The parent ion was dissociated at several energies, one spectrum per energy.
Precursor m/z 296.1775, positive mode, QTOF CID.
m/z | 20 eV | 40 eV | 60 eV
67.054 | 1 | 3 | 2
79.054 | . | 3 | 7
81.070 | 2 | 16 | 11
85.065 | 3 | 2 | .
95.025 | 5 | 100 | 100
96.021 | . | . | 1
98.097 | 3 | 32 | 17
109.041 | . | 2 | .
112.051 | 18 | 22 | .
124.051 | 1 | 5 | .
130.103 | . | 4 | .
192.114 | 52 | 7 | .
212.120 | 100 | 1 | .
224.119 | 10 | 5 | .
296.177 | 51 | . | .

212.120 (C10H15FN3O+) dominates at low energy and 95.025 (C4H3N2O+) at high energy.
Q: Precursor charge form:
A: [M+H]+
Q: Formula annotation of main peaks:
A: 212.120 C10H15FN3O+, 192.114 C10H14N3O+, 112.051 C4H6N3O+, 98.097 C6H12N+, 95.025 C4H3N2O+, 81.070 C6H9+
Q: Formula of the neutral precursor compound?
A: C15H22FN3O2
Q: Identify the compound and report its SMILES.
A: O=C(NC1CCCCC1F)c1ccnn1C1CCOCC1
